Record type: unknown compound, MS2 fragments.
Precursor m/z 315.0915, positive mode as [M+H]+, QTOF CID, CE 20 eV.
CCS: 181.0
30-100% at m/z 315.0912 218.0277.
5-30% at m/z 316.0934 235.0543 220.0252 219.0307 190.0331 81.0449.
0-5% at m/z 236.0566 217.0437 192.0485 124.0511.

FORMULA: C15H14N4O2S
SMILES: COc1ccc(-c2ncc(C(=O)NCc3ncc[nH]3)s2)cc1
